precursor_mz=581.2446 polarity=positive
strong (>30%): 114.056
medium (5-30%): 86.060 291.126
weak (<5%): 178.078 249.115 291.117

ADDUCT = [2M+H]+
FORMULA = C14H15FN4O2
PRECURSOR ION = C28H31F2N8O4+
FRAGMENTS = 291.126 C14H16FN4O2+; 114.056 C5H8NO2+; 86.060 C4H8NO+
GROUPS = amide; benzene ring; pyrazole; aryl fluoride
SMILES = N(C(=O)CN(C)C(C)=O)c1ccc(-n2cccn2)c(F)c1
INSTRUMENT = Bruker timsTOF Pro 2
COLLISION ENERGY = 40 eV
CCS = 223.9
